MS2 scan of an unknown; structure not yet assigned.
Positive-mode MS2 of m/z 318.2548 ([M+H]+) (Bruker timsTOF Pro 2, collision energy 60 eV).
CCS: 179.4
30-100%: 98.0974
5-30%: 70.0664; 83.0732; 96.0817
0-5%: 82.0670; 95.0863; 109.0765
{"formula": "C19H31N3O", "groups": "amide, tertiary amine, aniline nitrogen, benzene ring, piperidine", "smiles": "CC(C)C(C)CC(=O)Nc1ccccc1NC1CCN(C)CC1"}
